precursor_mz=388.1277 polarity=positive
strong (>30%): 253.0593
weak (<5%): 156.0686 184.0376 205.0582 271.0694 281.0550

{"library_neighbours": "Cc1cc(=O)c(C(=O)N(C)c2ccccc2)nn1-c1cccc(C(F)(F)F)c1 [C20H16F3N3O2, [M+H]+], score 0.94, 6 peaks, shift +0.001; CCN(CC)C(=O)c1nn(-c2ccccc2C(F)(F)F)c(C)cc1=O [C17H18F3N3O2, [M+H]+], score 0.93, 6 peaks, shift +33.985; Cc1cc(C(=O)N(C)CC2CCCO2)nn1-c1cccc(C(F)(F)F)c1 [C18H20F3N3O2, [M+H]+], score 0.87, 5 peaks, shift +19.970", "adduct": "[M+H]+", "candidate_formulas": "C15H14FN9O3 (+0.2 ppm), C20H16F3N3O2 (+2.5 ppm), C14H19ClFN7O3 (-4.6 ppm), C15H19F2N5O3S (+7.1 ppm), C20H22FN3S2 (-9.0 ppm); 131 CHNOPSFCl formulas within 10 ppm", "formula": "C20H16F3N3O2", "fragments": "281.0550 C13H8F3N2O2+, 253.0593 C12H8F3N2O+", "rdbe": "13", "smiles": "Cc1cc(=O)c(C(=O)N(C)c2ccccc2)nn1-c1ccccc1C(F)(F)F", "instrument": "Bruker timsTOF Pro 2", "collision_energy": "40 eV", "ccs": "173.1"}
